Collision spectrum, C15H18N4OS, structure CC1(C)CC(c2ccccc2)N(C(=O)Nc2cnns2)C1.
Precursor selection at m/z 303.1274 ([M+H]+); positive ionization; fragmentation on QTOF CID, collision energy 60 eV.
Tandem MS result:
mz         intensity
---------------------
91.055     100
117.070    50
115.055    34
129.070    9
105.070    7
103.055    7
77.039     6
130.076    5
Collision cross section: 170.5
